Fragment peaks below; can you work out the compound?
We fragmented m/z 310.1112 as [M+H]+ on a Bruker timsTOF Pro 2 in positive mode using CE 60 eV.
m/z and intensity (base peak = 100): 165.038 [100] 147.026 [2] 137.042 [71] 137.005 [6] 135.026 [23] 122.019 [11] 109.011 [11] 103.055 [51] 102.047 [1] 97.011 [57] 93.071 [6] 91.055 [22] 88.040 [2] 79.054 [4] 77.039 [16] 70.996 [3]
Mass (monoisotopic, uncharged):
309.1035
Formula, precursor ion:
C15H20NO4S+
Interpreted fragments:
165.038 C9H9OS+; 137.042 C8H9S+; 135.026 C8H7S+; 97.011 C5H5S+; 77.039 C6H5+
Ion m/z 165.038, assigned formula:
C9H9OS+
From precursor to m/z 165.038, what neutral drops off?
C6H11NO3
Molecular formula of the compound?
C15H19NO4S
How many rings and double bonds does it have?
7
What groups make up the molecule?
carboxylic acid; amide; morpholine; thiophene
What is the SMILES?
O=C(O)CC1CN(C(=O)c2csc3c2CCCC3)CCO1
